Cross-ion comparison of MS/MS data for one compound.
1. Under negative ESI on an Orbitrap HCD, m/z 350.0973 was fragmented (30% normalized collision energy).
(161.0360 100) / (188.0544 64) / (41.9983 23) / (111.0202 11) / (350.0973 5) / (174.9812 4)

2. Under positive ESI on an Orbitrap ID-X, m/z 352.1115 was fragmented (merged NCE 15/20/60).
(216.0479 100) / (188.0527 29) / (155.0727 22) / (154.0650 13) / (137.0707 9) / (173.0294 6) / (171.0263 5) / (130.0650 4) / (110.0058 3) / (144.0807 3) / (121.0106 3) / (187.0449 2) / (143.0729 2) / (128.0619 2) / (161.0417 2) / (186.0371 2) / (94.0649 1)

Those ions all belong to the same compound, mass 351.1046 from 350.0973 as [M-H]-; 351.1042 from 352.1115 as [M+H]+.
Based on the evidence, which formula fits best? C19H17N3O2S. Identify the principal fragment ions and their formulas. from the [M-H]- precursor, 188.0544 C11H10NS-; 161.0360 C8H5N2O2-; 41.9983 CNO-. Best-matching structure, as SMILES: NC(=O)c1cccc(NC(=O)c2c(-n3cccc3)sc3c2CCC3)c1.
